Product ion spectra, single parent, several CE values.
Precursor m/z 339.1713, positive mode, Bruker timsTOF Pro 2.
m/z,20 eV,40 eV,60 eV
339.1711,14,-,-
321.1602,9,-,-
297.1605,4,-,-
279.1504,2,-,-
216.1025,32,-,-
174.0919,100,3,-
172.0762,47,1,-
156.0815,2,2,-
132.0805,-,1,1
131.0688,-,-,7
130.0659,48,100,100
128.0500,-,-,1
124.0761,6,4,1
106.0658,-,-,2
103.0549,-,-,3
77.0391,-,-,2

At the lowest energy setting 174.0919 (C11H12NO+) is the base peak; at the highest, 130.0659 (C9H8N+) is.
{"adduct": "[M+H]+", "fragments": "216.1025 C13H14NO2+; 174.0919 C11H12NO+; 172.0762 C11H10NO+; 130.0659 C9H8N+", "formula": "C20H22N2O3", "smiles": "C1C(CCC(=O)Nc2cc(C)ccc2O)c2ccccc2N1C(C)=O"}
